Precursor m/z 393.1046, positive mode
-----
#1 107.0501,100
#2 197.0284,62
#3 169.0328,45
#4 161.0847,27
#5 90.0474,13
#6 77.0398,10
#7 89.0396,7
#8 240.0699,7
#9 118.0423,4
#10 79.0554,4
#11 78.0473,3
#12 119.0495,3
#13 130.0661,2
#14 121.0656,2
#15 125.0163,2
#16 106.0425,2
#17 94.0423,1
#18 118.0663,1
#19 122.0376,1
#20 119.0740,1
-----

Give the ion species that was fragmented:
[M+H]+
Which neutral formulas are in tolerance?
C26H17O2P (+1.8 ppm), C19H21ClN2O3S (+3.0 ppm), C22H17FN2O2S (-5.5 ppm), C14H25Cl2F2N2O2P (-6.5 ppm); 187 CHNOPSFCl formulas within 10 ppm
Chemical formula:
C19H21ClN2O3S
Which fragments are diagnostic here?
77.0398 = phenyl
Identify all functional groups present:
amide; sulfone; secondary amine; benzene ring; piperazine; aryl chloride
What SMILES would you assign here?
c1(Cl)cccc(C2CNCCN2C(=O)c2cc(S(C)(=O)=O)ccc2C)c1
Instrument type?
Bruker timsTOF Pro 2
Energy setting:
60 eV
Collision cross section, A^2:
199.0
